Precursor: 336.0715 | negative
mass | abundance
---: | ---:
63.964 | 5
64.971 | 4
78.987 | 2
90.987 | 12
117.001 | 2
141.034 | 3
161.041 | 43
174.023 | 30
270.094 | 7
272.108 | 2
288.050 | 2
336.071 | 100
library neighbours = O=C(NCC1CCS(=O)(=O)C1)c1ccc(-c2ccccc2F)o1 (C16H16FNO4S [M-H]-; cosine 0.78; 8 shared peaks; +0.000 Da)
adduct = [M-H]-
candidate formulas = C16H16FNO4S (+1.1 ppm), C11H14ClF6N3 (+2.2 ppm), C8H12F5N5O4 (-6.4 ppm); 82 CHNOPSFCl formulas within 10 ppm
formula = C16H16FNO4S
rdbe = 9
groups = amide, sulfone, benzene ring, furan, aryl fluoride
name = N-[(1,1-dioxo-1lambda6-thiolan-3-yl)methyl]-5-(4-fluorophenyl)furan-2-carboxamide
smiles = O=C(NCC1CCS(=O)(=O)C1)c1ccc(-c2ccc(F)cc2)o1
instrument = Bruker timsTOF Pro 2
collision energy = 20/40/60 eV combined
ccs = 181.5
